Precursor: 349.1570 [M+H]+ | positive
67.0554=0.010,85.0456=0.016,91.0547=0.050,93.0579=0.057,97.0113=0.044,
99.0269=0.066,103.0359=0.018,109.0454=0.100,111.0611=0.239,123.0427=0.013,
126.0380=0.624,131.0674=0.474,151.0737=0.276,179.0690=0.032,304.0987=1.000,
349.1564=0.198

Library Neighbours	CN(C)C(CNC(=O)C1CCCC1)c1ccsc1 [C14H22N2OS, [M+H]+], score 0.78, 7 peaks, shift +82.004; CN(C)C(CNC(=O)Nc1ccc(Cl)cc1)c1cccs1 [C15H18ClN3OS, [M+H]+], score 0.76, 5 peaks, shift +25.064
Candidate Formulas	C15H28ClF3OS (-1.2 ppm), C18H27ClF2S (+2.1 ppm), C16H23F3N2OS (+4.0 ppm); 67 CHNOPSFCl formulas within 10 ppm
Formula	C16H23F3N2OS
Smiles	CN(C)C(CNC(=O)C1CCCC(C(F)(F)F)C1)c1ccsc1
Instrument	Bruker timsTOF Pro 2
Collision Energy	20/40/60 eV combined
Ccs	182.1
